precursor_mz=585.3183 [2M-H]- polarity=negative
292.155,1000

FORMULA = C16H23NO4
PRECURSOR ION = C32H45N2O8-
INSTRUMENT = Bruker timsTOF Pro 2
COLLISION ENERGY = 20 eV
CCS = 246.8
